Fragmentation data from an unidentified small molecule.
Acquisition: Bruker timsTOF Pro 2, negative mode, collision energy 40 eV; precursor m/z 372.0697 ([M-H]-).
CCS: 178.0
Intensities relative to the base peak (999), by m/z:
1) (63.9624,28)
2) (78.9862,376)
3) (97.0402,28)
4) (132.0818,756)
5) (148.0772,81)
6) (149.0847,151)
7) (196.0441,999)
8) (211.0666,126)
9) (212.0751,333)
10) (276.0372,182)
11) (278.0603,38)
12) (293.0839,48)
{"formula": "C14H19N3O5S2", "smiles": "Cc1conc1NS(=O)(=O)c1c(C)cc(C)c(NS(C)(=O)=O)c1C"}
